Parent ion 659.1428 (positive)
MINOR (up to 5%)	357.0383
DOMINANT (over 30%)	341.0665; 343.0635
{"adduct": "[2M+Na]+", "formula": "C16H15ClN2O3", "precursor_ion": "C32H30Cl2N4NaO6+", "instrument": "Bruker timsTOF Pro 2", "collision_energy": "40 eV", "ccs": "237.9"}
